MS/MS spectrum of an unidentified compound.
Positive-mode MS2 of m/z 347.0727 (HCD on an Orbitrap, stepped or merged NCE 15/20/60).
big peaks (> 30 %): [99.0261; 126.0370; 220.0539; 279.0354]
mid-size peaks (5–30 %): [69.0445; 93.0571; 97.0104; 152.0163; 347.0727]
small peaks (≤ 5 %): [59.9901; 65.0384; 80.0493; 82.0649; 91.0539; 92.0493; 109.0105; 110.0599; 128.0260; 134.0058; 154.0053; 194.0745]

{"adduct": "[M+H]+", "formula": "C16H15ClN4OS", "groups": "urea, benzene ring, thiophene, pyrazole, aryl chloride", "smiles": "O=C(NCC(c1ccsc1)n1cccn1)Nc1ccccc1Cl"}
